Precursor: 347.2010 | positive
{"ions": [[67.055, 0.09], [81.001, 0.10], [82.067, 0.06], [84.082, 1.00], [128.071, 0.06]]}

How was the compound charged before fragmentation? [M+H]+
What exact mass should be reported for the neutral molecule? 346.1926
Which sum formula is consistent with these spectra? C16H30N2O4S
How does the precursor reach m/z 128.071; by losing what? C10H21NO2S
Structure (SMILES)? CC(C)COC1CCN(C(=O)NCC2(CS(C)(=O)=O)CC2)CC1
Instrument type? Bruker timsTOF Pro 2
Collision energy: 60 eV
Collision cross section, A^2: 187.1
